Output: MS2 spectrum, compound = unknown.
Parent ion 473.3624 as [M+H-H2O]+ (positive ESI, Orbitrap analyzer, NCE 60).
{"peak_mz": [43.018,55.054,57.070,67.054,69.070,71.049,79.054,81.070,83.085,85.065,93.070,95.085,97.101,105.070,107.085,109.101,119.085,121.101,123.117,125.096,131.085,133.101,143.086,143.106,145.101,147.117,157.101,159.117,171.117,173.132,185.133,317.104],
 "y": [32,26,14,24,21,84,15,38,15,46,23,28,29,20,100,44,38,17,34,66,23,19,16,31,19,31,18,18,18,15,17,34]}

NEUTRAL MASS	490.3658
PRECURSOR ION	C30H49O4+
FRAGMENTS	125.096 C8H13O+; 107.085 C8H11+; 71.049 C4H7O+
FORMULA	C30H50O5
RDBE	6
CLASS	Lipids and lipid-like molecules > Prenol lipids > Terpene glycosides
NP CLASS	Terpenoids / Triterpenoids
GROUPS	alcohol, steroid-type tetracycle
SMILES	C123CCC4(C)C(C5(C)CCC(C(C)(C)O)O5)C(O)CC4(C)C1CC(O)C1C(C)(C)C(O)CCC12C3
NAME	Cycloastragenol
MAIN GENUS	Astragalus
